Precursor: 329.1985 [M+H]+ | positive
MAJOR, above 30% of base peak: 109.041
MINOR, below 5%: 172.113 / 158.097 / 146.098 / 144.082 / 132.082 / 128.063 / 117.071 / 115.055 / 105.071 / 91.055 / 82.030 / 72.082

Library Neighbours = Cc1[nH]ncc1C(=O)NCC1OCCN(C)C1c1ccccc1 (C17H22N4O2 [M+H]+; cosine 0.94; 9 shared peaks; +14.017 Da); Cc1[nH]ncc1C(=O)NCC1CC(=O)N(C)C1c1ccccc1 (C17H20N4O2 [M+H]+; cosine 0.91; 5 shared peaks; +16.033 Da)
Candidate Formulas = C10H29ClN8S (-3.7 ppm), C18H24N4O2 (+4.0 ppm), C14H29FO7 (+4.5 ppm); 27 CHNOPSFCl formulas within 10 ppm
Formula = C18H24N4O2
Fragments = 109.041 C5H5N2O+; 91.055 C7H7+
Diagnostic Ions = 91.055 = benzyl/tropylium
Rdbe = 9
Smiles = CCN1CCOC(CNC(=O)c2cn[nH]c2C)C1c1ccccc1
Instrument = Bruker timsTOF Pro 2
Collision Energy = 60 eV
Ccs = 182.2
